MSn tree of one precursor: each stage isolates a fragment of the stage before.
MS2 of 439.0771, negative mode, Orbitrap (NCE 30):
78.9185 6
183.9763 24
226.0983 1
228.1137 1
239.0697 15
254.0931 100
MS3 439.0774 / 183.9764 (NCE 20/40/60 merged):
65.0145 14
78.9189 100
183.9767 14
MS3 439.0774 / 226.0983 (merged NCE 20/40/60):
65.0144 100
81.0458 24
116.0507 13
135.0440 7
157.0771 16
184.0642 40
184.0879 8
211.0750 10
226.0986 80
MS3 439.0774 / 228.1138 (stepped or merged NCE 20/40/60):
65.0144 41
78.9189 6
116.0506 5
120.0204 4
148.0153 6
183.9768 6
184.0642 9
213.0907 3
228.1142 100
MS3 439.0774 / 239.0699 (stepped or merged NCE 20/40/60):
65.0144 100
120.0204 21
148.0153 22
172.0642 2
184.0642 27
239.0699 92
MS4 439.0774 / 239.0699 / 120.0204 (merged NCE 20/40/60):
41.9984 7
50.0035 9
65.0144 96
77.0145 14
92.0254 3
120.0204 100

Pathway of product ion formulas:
C21H20BrN4O2-, minus C14H13N3O2 gives C7H7BrN-
C21H20BrN4O2-, minus C8H8BrNO gives C13H12N3O-
C21H20BrN4O2-, minus C8H6BrNO gives C13H14N3O-
C21H20BrN4O2-, minus C8H11BrN gives C13H9N3O2-, minus C8H7O gives C5H2N3O-
1. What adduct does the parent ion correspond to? [M-H]-
2. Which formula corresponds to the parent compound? C21H21BrN4O2
3. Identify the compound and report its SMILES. Cc1cc(Br)ccc1NC(=O)CN(C)C(=O)c1cc(Cc2ccccc2)[nH]n1
